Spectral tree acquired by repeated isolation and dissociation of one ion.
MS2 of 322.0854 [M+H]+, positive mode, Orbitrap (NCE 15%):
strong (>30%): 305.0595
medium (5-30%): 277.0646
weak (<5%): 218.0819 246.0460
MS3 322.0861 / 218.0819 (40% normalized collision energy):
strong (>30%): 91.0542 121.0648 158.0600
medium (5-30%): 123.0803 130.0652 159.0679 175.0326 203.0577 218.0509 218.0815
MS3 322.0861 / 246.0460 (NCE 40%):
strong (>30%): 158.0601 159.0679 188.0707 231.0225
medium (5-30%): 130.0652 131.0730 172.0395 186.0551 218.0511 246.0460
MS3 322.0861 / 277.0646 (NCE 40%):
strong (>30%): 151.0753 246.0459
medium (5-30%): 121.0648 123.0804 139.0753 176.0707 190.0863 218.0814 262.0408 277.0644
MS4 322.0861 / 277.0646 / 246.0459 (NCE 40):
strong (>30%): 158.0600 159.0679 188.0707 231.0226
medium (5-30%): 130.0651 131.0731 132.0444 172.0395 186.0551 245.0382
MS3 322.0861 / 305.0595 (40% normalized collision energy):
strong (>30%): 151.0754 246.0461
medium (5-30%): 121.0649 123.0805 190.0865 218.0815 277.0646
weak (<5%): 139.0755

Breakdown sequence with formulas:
C14H16N3O4S+, minus C2H6NO2 gives C12H10N2O2S+
C14H16N3O4S+, minus CH3NO gives C13H13N2O3S+, minus CH3O gives C12H10N2O2S+
C14H16N3O4S+, minus H3N gives C14H13N2O4S+
- Formula: C14H15N3O4S
- Structure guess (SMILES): COc1ccc(OC)c(-c2cc(=O)[nH]c(=S)n2CC(N)=O)c1
